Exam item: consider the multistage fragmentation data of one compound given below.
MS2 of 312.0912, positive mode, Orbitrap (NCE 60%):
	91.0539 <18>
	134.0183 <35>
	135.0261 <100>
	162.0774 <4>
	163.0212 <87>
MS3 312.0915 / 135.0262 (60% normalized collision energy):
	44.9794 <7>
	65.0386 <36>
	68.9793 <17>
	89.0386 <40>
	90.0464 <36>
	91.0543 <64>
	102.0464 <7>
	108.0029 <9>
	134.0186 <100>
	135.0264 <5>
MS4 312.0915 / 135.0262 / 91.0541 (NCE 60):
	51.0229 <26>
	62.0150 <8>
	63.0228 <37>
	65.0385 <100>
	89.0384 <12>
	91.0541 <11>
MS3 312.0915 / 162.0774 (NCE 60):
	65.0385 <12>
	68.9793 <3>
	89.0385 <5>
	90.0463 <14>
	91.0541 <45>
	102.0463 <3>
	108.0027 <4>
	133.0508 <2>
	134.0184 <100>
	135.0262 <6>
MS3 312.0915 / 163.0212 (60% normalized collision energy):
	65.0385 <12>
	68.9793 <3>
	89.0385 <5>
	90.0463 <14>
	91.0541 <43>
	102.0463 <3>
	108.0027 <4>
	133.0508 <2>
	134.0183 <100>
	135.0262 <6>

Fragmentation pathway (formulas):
C15H14N5OS+, minus C7H7N5O gives C8H7S+, minus CS gives C7H7+
C15H14N5OS+, minus C8H6OS gives C7H8N5+
C15H14N5OS+, minus C6H7N5 gives C9H7OS+
Precursor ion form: [M+H]+
MolecularFormula: C15H13N5OS
Tentative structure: Cn1ncc2c(NCc3cc(-c4ccoc4)cs3)ncnc21
